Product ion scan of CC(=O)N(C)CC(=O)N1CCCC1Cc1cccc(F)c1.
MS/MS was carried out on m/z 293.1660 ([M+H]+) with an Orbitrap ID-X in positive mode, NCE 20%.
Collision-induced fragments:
44.049 9
86.060 15
114.055 100
180.118 27
